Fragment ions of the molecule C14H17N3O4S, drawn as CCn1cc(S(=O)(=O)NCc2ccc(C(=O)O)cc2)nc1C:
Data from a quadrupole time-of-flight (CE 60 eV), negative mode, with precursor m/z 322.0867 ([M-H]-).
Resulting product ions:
81.0465	100	C4H5N2-
160.0185	48	C4H6N3O2S-
95.0257	31
188.0500	29	C6H10N3O2S-
77.9658	29	NO2S-
96.0332	15
97.0404	11
80.0378	10	C4H4N2-
95.0489	10	C6H7O-
94.0408	6
184.0871	6
145.0086	5	C4H5N2O2S-
CCS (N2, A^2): 168.7
